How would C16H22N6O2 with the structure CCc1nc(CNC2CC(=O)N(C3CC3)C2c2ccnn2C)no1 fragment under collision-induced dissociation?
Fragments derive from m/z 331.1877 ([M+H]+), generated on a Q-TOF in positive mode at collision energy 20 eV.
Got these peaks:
TALL: [176.0825 [C9H10N3O+], 233.1407 [C12H17N4O+], 274.1308 [C13H16N5O2+], 331.1889 [C16H23N6O2+]]
MEDIUM: [95.0614 [C5H7N2+], 176.0961, 180.0775 [C8H10N3O2+], 204.1148 [C11H14N3O+], 218.1046 [C10H12N5O+], 232.1204 [C11H14N5O+], 248.1518 [C12H18N5O+], 275.1422]
